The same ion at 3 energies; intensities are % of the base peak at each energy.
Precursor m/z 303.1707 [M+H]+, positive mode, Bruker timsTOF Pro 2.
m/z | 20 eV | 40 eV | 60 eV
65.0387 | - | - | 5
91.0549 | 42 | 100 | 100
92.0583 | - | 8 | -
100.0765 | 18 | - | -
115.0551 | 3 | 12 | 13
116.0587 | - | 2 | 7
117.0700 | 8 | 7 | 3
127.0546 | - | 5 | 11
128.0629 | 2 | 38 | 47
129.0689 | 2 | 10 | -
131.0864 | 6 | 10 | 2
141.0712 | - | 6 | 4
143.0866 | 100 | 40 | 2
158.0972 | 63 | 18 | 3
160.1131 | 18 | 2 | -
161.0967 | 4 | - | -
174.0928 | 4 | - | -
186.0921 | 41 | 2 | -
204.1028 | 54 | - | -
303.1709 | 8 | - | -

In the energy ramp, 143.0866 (C11H11+) starts as the base peak and 91.0549 (C7H7+) ends as it.
Formula: C17H22N2O3
Smiles: O=C(NC1C2COCC21)N1CCC(CO)(c2ccccc2)C1
